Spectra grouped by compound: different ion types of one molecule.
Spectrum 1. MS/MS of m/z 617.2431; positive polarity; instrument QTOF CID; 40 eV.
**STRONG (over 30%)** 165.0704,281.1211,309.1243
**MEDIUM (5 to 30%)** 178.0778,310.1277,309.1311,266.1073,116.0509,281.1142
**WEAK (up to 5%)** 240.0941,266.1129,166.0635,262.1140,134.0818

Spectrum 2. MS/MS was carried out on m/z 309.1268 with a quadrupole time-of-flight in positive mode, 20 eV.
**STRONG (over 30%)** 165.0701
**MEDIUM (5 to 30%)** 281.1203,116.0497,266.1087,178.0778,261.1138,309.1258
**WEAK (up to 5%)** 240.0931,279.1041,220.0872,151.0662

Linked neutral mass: 308.1179 from 617.2431 as [2M+H]+, 308.1195 from 309.1268 as [M+H]+
1. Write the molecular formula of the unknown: C16H13FN6
2. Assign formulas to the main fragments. from the [2M+H]+ precursor, 309.1243 C16H14FN6+, 116.0509 C8H6N+
3. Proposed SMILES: Cc1nnnn1-c1cc(NCc2cccc(C#N)c2)ccc1F
4. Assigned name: 3-({[4-fluoro-3-(5-methyl-1H-1,2,3,4-tetrazol-1-yl)phenyl]amino}methyl)benzonitrile
